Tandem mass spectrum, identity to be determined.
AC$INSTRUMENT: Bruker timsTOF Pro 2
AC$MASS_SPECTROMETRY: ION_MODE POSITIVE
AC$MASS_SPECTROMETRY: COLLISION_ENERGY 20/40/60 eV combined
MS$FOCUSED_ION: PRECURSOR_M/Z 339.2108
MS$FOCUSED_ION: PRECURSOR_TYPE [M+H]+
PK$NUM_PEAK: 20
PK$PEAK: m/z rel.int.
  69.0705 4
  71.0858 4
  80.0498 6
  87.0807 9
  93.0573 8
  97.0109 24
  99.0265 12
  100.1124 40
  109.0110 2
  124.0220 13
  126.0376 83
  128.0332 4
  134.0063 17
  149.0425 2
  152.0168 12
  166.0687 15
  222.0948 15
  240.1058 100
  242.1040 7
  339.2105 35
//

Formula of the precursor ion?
C18H31N2O2S+
So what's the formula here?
C18H30N2O2S
What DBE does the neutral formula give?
5
Groups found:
amide; alcohol; tertiary amine; piperidine; thiophene
Compound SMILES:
C(=O)(NCC(c1cccs1)N1CCC(C)CC1)C(C)(O)C(C)C
